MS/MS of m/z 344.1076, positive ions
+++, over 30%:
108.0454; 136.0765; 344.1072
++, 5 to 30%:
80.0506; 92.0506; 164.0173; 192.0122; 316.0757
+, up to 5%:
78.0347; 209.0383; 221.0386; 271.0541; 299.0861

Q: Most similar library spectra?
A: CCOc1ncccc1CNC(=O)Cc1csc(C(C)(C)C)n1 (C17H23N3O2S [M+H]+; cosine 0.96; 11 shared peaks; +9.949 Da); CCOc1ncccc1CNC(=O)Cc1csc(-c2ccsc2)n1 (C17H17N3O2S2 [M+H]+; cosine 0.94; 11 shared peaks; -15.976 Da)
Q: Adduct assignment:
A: [M+H]+
Q: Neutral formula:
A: C17H17N3O3S
Q: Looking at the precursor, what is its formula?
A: C17H18N3O3S+
Q: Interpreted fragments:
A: 164.0173 C8H6NOS+, 136.0765 C8H10NO+, 108.0454 C6H6NO+, 92.0506 C6H6N+, 80.0506 C5H6N+
Q: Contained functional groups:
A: amide, pyridine, furan, thiazole
Q: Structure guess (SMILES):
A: CCOc1ncccc1CNC(=O)Cc1csc(-c2ccoc2)n1
Q: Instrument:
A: Bruker timsTOF Pro 2
Q: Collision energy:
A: 20/40/60 eV combined
